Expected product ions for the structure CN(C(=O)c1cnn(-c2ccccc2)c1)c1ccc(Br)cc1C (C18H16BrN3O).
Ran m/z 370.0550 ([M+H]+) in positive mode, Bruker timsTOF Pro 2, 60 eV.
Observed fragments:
+++ 30-100%: 116.050 [C8H6N+], 171.056 [C10H7N2O+] | ++ 5-30%: 77.040 [C6H5+], 89.039 [C7H5+], 104.050, 115.055, 118.066 [C8H8N+], 119.073 [C8H9N+], 128.050 [C9H6N+], 129.046, 142.053 [C9H6N2+], 143.061 [C9H7N2+], 144.045 [C9H6NO+], 145.042, 168.965 [C7H6Br+], 197.993 [C8H9BrN+]
